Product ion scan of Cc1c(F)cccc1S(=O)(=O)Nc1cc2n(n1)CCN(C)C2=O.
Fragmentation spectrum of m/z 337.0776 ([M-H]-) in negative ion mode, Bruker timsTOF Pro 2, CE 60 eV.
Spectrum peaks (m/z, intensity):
+++ 30-100%: 109.045 89.039 [C7H5-] 127.002 [C6H4FS-]
++ 5-30%: 154.997 [C7H4FOS-] 141.989 125.039 124.032
Ion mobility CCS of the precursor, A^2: 242.9
